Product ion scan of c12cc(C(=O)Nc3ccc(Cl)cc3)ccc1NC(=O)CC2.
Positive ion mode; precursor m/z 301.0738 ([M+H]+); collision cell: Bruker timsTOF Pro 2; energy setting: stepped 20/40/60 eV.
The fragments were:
Major: 174.0552 [C10H8NO2+] | Moderate: 118.0657 [C8H8N+]	301.0745 [C16H14ClN2O2+]	117.0573 [C8H7N+]	146.0598 [C9H8NO+]	91.0545 [C7H7+]	104.0501 [C7H6N+] | Minor: 148.0761 [C9H10NO+]
Ion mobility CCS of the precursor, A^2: 174.7
